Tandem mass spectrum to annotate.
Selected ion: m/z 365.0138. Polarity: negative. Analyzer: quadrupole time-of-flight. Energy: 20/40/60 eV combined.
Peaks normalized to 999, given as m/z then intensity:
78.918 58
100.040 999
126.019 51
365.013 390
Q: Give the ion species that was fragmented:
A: [M-H]-
Q: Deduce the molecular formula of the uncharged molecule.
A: C15H15BrN2O4
Q: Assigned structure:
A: O=C(NC1(C(=O)O)CC1)C1CCN(c2ccccc2Br)C1=O
Q: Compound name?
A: 1-[1-(2-bromophenyl)-2-oxopyrrolidine-3-amido]cyclopropane-1-carboxylic acid
